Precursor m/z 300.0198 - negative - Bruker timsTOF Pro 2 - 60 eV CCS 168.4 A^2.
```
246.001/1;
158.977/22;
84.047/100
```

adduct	[M-H]-
formula	C13H13Cl2NO3
smiles	O=C(O)C1(C(=O)NCCc2c(Cl)cccc2Cl)CC1
